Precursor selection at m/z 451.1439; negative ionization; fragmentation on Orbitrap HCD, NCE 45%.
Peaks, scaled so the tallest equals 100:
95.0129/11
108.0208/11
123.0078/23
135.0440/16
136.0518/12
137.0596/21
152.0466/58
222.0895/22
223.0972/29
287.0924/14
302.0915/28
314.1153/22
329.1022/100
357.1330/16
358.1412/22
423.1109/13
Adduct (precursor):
[M-H]-
Which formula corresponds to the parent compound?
C23H24N4O4S
Molecular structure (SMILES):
S(=O)(=O)(Nc1ccc(-c2cn3ccc(C)nc3n2)cc1)c1ccc(OCC)cc1OCC
